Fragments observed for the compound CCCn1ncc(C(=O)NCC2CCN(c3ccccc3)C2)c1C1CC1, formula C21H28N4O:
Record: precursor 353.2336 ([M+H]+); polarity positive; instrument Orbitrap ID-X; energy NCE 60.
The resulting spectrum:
strong (>30%): 80.0491 [C5H6N+] 107.0601 [C6H7N2+] 149.1071 [C9H13N2+]
medium (5-30%): 135.0550 [C7H7N2O+] 177.1023 [C10H13N2O+]
